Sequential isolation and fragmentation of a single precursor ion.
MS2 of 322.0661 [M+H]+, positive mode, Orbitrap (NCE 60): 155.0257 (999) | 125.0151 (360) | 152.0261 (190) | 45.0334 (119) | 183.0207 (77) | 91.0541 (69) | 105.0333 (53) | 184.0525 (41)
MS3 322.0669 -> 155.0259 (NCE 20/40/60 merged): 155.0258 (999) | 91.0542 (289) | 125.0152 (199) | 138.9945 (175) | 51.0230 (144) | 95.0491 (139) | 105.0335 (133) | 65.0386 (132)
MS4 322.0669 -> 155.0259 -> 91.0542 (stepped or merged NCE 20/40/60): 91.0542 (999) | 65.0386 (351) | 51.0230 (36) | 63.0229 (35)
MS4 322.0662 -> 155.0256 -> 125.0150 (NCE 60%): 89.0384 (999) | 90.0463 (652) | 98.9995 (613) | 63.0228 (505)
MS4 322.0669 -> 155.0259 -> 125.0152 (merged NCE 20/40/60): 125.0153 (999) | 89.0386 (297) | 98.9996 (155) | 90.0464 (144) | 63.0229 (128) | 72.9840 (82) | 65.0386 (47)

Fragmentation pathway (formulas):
C16H17ClNO2S+ -(C8H9NOS)-> C8H8ClO+ -(CHClO)-> C7H7+
C16H17ClNO2S+ -(C8H9NOS)-> C8H8ClO+ -(CH2O)-> C7H6Cl+
C16H17ClNO2S+ -(C8H9NOS)-> C8H8ClO+ -(CH2O)-> C7H6Cl+
formula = C16H16ClNO2S
smiles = c1ccc(Cl)c(C(C(=O)OC)N2CCc3sccc3C2)c1
name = clopidogrel
